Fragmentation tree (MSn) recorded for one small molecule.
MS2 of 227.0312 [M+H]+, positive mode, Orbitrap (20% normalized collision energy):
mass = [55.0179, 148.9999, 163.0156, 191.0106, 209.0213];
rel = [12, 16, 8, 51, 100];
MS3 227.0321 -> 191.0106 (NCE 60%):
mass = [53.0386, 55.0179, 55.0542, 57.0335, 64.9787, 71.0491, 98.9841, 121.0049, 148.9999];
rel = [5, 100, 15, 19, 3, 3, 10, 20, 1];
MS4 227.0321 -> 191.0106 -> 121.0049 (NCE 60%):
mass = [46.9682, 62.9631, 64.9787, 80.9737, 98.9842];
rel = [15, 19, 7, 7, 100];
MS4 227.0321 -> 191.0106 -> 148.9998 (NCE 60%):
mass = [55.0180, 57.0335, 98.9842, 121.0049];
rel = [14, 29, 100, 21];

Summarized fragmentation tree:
C6H12O7P+ -(H4O2)-> C6H8O5P+ -(C3H2O2)-> C3H6O3P+
C6H12O7P+ -(H4O2)-> C6H8O5P+ -(C2H2O)-> C4H6O4P+
FORMULA	C6H11O7P
SMILES	O=C(O)CCC(CP(=O)(O)O)C(=O)O
